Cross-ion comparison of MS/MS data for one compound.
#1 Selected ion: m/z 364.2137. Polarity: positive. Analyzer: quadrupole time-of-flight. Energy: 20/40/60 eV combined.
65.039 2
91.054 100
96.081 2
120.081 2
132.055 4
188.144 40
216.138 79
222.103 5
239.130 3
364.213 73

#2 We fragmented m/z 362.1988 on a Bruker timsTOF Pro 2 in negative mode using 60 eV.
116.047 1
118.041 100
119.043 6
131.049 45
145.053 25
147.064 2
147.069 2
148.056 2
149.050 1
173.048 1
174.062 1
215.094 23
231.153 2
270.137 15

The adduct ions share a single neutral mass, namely 363.2064 from 364.2137 as [M+H]+, 363.2061 from 362.1988 as [M-H]-.
1. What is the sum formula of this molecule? C21H25N5O
2. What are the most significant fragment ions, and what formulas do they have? from the [M-H]- precursor, 270.137 C14H16N5O-; 215.094 C11H11N4O-; 145.053 C7H5N4-; 118.041 C6H4N3-
3. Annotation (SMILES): CC1(C(=O)NCc2nc3cccnc3[nH]2)CCN(Cc2ccccc2)CC1
